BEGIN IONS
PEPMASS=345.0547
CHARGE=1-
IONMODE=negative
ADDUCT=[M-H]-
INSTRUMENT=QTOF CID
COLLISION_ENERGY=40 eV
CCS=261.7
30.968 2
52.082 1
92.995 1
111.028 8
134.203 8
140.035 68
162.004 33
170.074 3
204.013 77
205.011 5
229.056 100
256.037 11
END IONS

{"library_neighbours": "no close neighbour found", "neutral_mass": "346.0623", "formula": "C16H14N2O5S", "fragments": "204.013 C10H6NO2S-; 140.035 C6H6NO3-", "smiles": "O=C(NC(C(=O)O)C1CC1)c1cnc(-c2ccc3c(c2)OCO3)s1"}
